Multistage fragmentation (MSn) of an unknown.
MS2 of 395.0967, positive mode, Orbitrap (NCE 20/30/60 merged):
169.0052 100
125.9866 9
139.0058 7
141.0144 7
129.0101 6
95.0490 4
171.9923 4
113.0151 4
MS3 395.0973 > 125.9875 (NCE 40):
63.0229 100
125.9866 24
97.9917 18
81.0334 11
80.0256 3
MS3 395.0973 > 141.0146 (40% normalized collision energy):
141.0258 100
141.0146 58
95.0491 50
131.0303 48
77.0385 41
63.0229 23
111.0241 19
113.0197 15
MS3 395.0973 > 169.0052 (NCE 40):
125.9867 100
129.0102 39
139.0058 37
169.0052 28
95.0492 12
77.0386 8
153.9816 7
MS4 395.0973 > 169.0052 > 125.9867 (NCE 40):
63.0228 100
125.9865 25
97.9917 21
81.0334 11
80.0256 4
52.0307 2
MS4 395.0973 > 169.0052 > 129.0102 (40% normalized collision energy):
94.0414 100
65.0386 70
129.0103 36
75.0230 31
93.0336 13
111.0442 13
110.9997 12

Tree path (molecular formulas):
C19H18ClF2N2O3+ -(C12H15ClN2O2)-> C7H3F2O+
C19H18ClF2N2O3+ -(C11H12F2N2O)-> C8H6ClO2+ -(C2H3O)-> C6H3ClO+
C19H18ClF2N2O3+ -(C11H12F2N2O)-> C8H6ClO2+ -(C2O)-> C6H6ClO+
{"adduct": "[M+H]+", "formula": "C19H17ClF2N2O3", "smiles": "O=C(c1cc(Cl)ccc1OC)N1CCN(C(=O)c2ccc(F)cc2F)CC1"}
